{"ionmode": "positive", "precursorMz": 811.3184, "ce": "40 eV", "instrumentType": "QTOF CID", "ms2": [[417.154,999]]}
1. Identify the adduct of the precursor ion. [2M+Na]+
2. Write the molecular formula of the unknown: C21H22N4O4
3. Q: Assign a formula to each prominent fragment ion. 417.154 C21H22N4NaO4+
